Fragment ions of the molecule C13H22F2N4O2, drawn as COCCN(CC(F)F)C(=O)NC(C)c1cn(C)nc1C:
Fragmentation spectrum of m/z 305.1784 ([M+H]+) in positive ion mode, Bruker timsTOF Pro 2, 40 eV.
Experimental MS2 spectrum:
(123.0925,1.00)
(166.0981,0.45)
(97.0768,0.32)
(138.0732,0.18)
(108.0642,0.05)
(166.0680,0.04)
(106.0470,0.03)
(82.0658,0.03)
CCS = 169.5
